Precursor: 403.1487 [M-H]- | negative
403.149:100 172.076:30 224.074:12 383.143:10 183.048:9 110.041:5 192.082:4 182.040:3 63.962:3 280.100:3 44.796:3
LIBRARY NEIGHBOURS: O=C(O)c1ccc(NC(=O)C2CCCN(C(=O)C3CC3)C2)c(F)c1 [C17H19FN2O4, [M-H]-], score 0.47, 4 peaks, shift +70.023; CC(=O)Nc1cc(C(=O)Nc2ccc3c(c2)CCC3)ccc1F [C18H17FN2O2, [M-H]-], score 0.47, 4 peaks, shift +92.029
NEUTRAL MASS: 404.1570
FORMULA: C21H25FN2O3S
NEUTRAL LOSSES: FH (hydrogen fluoride) to 383.143
GROUPS: amide; sulfonamide; benzene ring; piperidine; aryl fluoride
SMILES: Cc1cc(C)c(S(=O)(=O)N2CCCC(C(=O)Nc3ccccc3F)C2)c(C)c1
INSTRUMENT: Orbitrap ID-X
COLLISION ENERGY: NCE 20
